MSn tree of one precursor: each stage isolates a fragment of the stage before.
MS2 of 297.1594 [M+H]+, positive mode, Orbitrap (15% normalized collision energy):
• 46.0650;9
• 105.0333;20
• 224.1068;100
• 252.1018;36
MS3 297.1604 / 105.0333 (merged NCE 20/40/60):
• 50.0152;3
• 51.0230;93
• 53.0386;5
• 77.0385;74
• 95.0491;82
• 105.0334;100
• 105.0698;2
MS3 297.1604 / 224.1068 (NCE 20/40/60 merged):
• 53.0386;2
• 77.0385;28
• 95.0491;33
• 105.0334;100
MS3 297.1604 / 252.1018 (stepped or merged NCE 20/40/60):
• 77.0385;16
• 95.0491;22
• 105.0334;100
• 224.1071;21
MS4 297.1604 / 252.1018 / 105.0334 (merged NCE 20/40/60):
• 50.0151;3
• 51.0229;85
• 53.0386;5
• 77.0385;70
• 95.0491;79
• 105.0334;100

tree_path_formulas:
C18H21N2O2+, minus C11H16N2O gives C7H5O+
C18H21N2O2+, minus C3H7NO gives C15H14NO+
C18H21N2O2+, minus C2H7N gives C16H14NO2+, minus C9H9NO gives C7H5O+
1. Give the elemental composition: C18H20N2O2
2. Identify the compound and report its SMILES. CCNC(=O)C(Cc1ccccc1)NC(=O)c1ccccc1
